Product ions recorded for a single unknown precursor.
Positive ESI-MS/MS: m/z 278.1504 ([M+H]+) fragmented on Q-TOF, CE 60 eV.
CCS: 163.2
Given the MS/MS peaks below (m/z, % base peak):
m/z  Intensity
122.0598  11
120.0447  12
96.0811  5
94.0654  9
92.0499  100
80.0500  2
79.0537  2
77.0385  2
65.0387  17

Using [M+H]+, the arithmetic 278.1504 - 1.0073 gives 277.1431 Da for M.
Mass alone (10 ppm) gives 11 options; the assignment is C14H19N3O3, error +1.7 ppm, RDBE 7.
Reading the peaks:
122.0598 C7H8NO+, loss of C7H12N2O2
120.0447 C7H6NO+, loss of C7H14N2O2
96.0811 C6H10N+, loss of C8H10N2O3
94.0654 C6H8N+, loss of C8H12N2O3
92.0499 C6H6N+, loss of C8H14N2O3
65.0387 C5H5+, loss of C9H15N3O3
Fragment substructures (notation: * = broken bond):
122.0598 *C(=O)c1cncc(C)c1
120.0447 *C(=O)c1cncc(C)c1
94.0654 *c1cncc(C)c1
92.0499 *c1cncc(C)c1
Answer: C14H19N3O3, Cc1cncc(C(=O)N2CCCC(O)(CC(N)=O)C2)c1
